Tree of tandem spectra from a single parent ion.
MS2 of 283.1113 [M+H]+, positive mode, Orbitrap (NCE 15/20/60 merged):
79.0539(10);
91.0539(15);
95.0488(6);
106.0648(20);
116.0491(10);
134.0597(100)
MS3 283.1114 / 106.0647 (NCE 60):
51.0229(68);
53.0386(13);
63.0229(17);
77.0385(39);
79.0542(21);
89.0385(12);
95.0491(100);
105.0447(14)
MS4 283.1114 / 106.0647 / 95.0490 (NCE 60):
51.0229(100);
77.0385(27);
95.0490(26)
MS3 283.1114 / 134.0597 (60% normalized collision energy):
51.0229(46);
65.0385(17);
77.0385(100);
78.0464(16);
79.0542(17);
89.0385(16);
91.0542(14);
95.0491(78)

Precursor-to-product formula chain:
C13H19N2O3S+, minus C6H11NO3S gives C7H8N+
C13H19N2O3S+, minus C5H11NO2S gives C8H8NO+
{"formula": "C13H18N2O3S", "smiles": "CNc1ccccc1C(=O)N(C)C1CCS(=O)(=O)C1"}
